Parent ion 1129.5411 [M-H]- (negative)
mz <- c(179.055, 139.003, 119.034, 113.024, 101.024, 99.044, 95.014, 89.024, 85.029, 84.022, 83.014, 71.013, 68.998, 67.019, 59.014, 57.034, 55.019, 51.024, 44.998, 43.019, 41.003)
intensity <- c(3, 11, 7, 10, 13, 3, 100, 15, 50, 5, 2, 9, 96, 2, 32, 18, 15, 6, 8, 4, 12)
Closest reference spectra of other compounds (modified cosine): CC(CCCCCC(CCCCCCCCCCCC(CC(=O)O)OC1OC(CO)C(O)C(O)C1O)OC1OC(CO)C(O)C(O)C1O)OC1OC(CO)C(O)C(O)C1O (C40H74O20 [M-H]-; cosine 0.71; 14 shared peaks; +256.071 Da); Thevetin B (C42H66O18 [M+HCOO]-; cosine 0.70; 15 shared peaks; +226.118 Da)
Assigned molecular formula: C55H86O24
Main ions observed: 95.014 C5H3O2-, 85.029 C4H5O2-, 68.998 C3HO2-, 59.014 C2H3O2-, 57.034 C3H5O-
Indicative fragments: 113.024 = hexuronic-acid or hexose ring fragment, 59.014 = acetate or sugar cross-ring ion
What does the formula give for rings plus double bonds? 13
Natural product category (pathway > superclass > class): Terpenoids / Triterpenoids
Please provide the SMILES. CC=C(C)C(=O)OC1C(OC(C)=O)C2(CO)C(O)CC3(C)C(=CCC4C5(C)CCC(OC6OC(C(=O)O)C(OC7OC(CO)C(O)C(O)C7O)C(O)C6OC6OC(CO)C(O)C(O)C6O)C(C)(CO)C5CCC43C)C2CC1(C)C
Chemical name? beta-Escin
Genus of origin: Aesculus
MS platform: Orbitrap ID-X, MSn scans merged into one pseudo-MS2
CE: merged NCE 20/30/40/60
